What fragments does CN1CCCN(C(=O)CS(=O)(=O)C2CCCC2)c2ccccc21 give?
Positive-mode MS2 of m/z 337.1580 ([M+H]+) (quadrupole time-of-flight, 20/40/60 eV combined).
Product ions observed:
337.1587[100] C17H25N2O3S+ | 163.1236[62] C10H15N2+ | 148.1001[28] C9H12N2+ | 135.0922[18] C8H11N2+ | 133.0769[15] C8H9N2+ |
119.0611[12] C7H7N2+ | 162.1157[11] C10H14N2+ | 130.0657[7] C9H8N+
Collision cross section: 174.3
